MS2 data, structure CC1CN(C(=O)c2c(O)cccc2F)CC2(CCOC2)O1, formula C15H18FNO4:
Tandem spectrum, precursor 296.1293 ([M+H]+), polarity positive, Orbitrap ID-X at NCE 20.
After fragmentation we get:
(83.0490;100)(C5H7O+) (158.1175;34)(C8H16NO2+) (296.1294;19)(C15H19FNO4+) (88.0756;15)(C4H10NO+) (139.0190;12)(C7H4FO2+) (226.0878;6)(C11H13FNO3+) (196.0770;4)(C10H11FNO2+) (55.0541;2)(C4H7+) (140.1069;2)(C8H14NO+)
